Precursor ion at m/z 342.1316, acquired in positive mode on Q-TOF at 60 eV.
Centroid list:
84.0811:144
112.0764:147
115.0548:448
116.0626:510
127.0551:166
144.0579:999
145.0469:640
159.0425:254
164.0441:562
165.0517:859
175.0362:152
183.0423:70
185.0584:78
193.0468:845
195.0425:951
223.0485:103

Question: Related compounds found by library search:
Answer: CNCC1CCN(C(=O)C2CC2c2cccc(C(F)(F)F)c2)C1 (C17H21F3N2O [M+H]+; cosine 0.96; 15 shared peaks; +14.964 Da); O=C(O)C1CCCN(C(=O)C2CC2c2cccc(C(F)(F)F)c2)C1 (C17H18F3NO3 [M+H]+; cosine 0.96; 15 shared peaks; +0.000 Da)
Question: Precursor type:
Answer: [M+H]+
Question: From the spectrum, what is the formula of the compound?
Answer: C17H18F3NO3
Question: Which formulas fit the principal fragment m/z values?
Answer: 195.0425 C11H6F3+, 159.0425 C8H6F3+, 116.0626 C9H8+
Question: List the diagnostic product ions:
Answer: 84.0811 = tetrahydropyridinium (piperidine type)
Question: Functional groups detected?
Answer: carboxylic acid, amide, benzene ring, piperidine, trifluoromethyl
Question: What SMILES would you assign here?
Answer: O=C(O)C1CCN(C(=O)C2CC2c2cccc(C(F)(F)F)c2)CC1
